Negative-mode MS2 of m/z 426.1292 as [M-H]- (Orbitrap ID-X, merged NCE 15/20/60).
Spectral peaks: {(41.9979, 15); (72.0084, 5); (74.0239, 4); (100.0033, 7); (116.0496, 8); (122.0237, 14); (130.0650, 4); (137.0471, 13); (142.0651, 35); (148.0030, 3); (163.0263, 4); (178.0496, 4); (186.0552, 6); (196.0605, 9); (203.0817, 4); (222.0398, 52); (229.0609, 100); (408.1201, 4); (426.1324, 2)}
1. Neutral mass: 427.1380
2. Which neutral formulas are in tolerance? C21H24ClF2NO4 (+0.7 ppm), C21H21N3O7 (-3.4 ppm), C16H24ClF6NO3 (+3.7 ppm), C27H19F2NO2 (-4.5 ppm); 95 CHNOPSFCl formulas within 5 ppm
3. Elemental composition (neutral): C21H21N3O7
4. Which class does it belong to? Organic acids and derivatives > Carboxylic acids and derivatives
5. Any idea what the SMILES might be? COc1cc(NC(=O)NC(Cc2c[nH]c3ccccc23)C(=O)O)c(C(=O)O)cc1OC
